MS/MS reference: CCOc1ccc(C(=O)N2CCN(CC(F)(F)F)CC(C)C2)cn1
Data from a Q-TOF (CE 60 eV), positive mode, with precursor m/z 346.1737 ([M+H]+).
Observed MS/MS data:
70.029; I=244 C3H4NO+
78.034; I=202 C5H4N+
94.029; I=468 C5H4NO+
95.013; I=108
96.044; I=124 C5H6NO+
106.029; I=270 C6H4NO+
112.100; I=104 C6H12N2+
122.024; I=916 C6H4NO2+
124.040; I=1000 C6H6NO2+
126.053; I=197 C4H7F3N+
140.068; I=82 C5H9F3N+
181.058; I=88 C6H8F3N2O+
